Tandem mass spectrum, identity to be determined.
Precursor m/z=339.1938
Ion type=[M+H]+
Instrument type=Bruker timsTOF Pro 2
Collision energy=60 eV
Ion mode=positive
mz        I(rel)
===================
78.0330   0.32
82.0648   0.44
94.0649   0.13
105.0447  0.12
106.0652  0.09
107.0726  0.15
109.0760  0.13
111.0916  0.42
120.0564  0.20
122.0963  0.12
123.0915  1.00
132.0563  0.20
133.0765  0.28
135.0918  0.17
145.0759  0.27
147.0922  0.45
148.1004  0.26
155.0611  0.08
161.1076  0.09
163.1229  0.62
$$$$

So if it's [M+H]+, the molecule itself is 339.1938 - 1.0073 = 338.1865 Da.
Of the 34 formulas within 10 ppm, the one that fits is C18H22N6O (+3.0 ppm, RDBE 11).
Main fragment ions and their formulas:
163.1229 C10H15N2+, loss of C8H8N4O
147.0922 C9H11N2+, loss of C9H12N4O
123.0915 C7H11N2+, loss of C11H12N4O
111.0916 C6H11N2+, loss of C12H12N4O
82.0648 C5H8N+, loss of C13H15N5O
Fragmentation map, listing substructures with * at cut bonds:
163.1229 *CCCC(*)c1c(C)nn(C)c1C
147.0922 *CCC(*)c1c(C)nn(C)c1C
123.0915 *C(*)c1c(C)nn(C)c1C
111.0916 *c1c(C)nn(C)c1C
Compound: Cc1nn(C)c(C)c1C1CCCN1Cc1nc(-c2cccnc2)no1; Formula: C18H22N6O
